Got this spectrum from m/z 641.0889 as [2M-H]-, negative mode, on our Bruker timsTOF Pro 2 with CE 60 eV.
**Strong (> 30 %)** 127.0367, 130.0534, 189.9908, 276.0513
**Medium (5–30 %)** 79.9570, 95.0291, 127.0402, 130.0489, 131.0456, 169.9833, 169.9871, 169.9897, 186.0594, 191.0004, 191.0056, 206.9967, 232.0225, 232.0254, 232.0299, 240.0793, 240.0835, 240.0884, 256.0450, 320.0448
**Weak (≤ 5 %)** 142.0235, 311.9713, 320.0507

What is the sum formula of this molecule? C12H13F2NO5S. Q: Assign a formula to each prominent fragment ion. 127.0367 C7H5F2-, 79.9570 O3S-. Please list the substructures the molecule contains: carboxylic acid, sulfonamide, benzene ring, morpholine, aryl fluoride. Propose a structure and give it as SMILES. C1OCCN(S(=O)(=O)Cc2cccc(F)c2F)C1C(=O)O.
